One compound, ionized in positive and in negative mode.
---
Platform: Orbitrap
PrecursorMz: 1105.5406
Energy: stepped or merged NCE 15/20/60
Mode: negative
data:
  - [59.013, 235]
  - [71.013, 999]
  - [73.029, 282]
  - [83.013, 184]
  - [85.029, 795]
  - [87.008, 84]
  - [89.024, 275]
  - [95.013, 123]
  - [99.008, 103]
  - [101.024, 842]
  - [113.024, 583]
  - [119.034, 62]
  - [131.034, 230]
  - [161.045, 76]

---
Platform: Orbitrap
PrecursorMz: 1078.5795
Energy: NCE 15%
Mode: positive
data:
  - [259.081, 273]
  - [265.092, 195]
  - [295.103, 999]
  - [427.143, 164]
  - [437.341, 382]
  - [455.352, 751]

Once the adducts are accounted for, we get 1060.5424 from 1105.5406 as [M+HCOO]-; 1060.5457 from 1078.5795 as [M+NH4]+.
FORMULA	C52H84O22
FRAGMENTS	from the [M+NH4]+ precursor, 455.352 C30H47O3+, 437.341 C30H45O2+, 295.103 C11H19O9+, 265.092 C10H17O8+, 259.081 C11H15O7+
CLASS	Lipids and lipid-like molecules > Prenol lipids
NP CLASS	Terpenoids > Triterpenoids > Oleanane triterpenoids
SMILES	CC1(C=O)CCC23COC4(CCC5C6(C)CCC(OC7OCC(OC8OC(CO)C(O)C(O)C8OC8OCC(O)C(O)C8O)C(O)C7OC7OC(CO)C(O)C(O)C7O)C(C)(C)C6CCC5(C)C4(C)CC2O)C3C1
MAIN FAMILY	Primulaceae
